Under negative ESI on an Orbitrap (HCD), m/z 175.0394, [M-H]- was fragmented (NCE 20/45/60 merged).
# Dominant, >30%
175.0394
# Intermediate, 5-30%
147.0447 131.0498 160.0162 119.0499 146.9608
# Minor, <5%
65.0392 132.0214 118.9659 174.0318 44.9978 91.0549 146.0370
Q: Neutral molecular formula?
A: C10H8O3
Q: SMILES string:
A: o1c(=O)cc(C)c2cc(O)ccc12
Q: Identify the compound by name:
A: 6-Hydroxy-4-methylcoumarin
